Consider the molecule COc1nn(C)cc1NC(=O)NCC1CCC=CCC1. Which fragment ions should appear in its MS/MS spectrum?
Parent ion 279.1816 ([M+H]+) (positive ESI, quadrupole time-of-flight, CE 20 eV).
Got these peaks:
279.182 | 1000; 171.088 | 109; 154.062 | 483; 152.108 | 22; 128.082 | 462; 126.128 | 430; 126.067 | 31; 109.102 | 499; 96.056 | 53
Collision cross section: 171.8
